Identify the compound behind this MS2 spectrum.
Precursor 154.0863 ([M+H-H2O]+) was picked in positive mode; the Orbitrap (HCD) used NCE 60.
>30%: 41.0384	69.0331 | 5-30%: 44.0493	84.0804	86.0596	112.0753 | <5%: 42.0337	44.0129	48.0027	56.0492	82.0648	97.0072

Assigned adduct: [M+H-H2O]+. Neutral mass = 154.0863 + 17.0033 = 171.0896 Da.
No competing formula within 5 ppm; C8H13NO3 fits at +0.3 ppm with RDBE 3.
Breaking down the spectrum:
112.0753 C6H10NO+, loss of C2H2O
86.0596 C4H8NO+, loss of C4H4O
84.0804 C5H10N+, loss of C3H2O2
69.0331 C4H5O+, loss of C4H7NO
41.0384 C3H5+, loss of C5H7NO2
Interpreted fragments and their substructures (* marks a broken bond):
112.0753 *C(C)N1CCCC1=O
86.0596 *N1CCCC1=O
Match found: C8H13NO3 / CC(CC(=O)O)N1CCCC1=O
